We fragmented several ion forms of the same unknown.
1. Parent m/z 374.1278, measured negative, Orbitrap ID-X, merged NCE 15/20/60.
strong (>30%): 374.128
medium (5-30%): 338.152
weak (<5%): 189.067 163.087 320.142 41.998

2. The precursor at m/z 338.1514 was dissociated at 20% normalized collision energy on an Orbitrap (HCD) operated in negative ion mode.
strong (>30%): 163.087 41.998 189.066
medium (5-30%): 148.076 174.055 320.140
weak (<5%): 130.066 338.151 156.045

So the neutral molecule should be 339.1584 from 374.1278 as [M+Cl]-; 339.1587 from 338.1514 as [M-H]-.
Suggest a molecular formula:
C19H21N3O3
Note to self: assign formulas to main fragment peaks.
from the [M-H]- precursor, 189.066 C10H9N2O2-, 174.055 C10H8NO2-, 163.087 C9H11N2O-, 148.076 C9H10NO-, 41.998 CNO-
Assigned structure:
O=C(NCCNC(=O)c1ccccc1)NC1c2ccccc2CC1O
